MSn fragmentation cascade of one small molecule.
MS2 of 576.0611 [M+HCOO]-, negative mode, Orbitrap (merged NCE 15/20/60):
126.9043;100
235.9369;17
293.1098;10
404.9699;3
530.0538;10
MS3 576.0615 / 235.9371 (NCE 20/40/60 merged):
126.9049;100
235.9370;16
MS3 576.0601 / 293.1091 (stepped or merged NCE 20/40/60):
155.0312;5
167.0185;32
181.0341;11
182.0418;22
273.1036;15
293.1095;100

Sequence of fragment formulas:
C22H22F3IN3O4-, minus C16H18F2N2O4 gives C6H4FIN-
FORMULA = C21H21F3IN3O2
SMILES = O=C(c1ccc(F)c(F)c1Nc1ccc(I)cc1F)N1CC(O)(C2CCCCN2)C1
NAME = Cobimetinib
